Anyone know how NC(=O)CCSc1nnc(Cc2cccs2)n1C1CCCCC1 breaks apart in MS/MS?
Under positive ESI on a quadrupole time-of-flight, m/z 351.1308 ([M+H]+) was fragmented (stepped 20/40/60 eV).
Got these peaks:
strong (>30%): 114.0127 198.0160 [C7H8N3S2+] 334.1049 [C16H20N3OS2+]
medium (5-30%): 97.0111 [C5H5S+] 200.0117 252.0265 [C10H10N3OS2+] 280.0940 [C13H18N3S2+] 336.1013 351.1314 [C16H23N4OS2+]
weak (<5%): 83.0859 [C6H11+] 254.0222 282.0889
Collision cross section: 178.0
